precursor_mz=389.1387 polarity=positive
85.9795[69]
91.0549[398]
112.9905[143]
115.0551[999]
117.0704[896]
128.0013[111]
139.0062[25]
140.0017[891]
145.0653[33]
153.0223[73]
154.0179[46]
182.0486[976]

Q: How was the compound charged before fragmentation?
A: [M+H]+
Q: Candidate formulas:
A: C20H16F4N4 (+0.8 ppm), C17H26ClN2O4P (-1.2 ppm), C19H21ClN4O3 (+3.1 ppm), C12H15F3N10O2 (-4.5 ppm); 136 CHNOPSFCl formulas within 10 ppm
Q: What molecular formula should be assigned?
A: C19H21ClN4O3
Q: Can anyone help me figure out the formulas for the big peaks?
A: 182.0486 C8H9ClN3+, 117.0704 C9H9+, 115.0551 C9H7+
Q: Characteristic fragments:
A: 91.0549 = benzyl/tropylium
Q: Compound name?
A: 2-benzyl-3-{[5-chloro-2-(pyrrolidin-1-yl)pyrimidin-4-yl]formamido}propanoic acid
Q: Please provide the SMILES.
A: O=C(NCC(Cc1ccccc1)C(=O)O)c1nc(N2CCCC2)ncc1Cl
Q: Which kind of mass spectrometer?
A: Bruker timsTOF Pro 2
Q: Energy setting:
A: 60 eV
Q: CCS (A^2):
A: 280.7
